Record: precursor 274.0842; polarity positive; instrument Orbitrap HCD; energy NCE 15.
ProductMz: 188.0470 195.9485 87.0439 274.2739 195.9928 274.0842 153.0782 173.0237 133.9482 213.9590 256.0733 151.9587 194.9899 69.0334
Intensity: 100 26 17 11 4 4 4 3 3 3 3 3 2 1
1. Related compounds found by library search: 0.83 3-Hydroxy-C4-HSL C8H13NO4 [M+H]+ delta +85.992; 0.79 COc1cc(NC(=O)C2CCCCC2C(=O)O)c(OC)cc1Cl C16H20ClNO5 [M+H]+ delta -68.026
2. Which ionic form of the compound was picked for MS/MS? [M+H]+
3. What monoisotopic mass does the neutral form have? 273.0768
4. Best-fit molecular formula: C12H16ClNO4
5. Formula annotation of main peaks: 195.9928 C9H5ClO3+, 188.0470 C8H11ClNO2+, 87.0439 C4H7O2+
